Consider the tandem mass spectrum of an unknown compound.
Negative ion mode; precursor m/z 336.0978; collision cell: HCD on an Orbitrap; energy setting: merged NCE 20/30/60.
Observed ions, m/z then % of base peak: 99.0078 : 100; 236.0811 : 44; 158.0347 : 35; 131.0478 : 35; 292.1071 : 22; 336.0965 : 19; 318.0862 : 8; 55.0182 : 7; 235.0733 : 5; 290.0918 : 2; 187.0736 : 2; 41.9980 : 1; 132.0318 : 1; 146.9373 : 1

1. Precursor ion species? [M-H]-
2. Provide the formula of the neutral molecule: C18H15N3O4
3. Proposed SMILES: O=C(O)CCC(=O)Nc1ccc2c(cnn2C(=O)c2ccccc2)c1
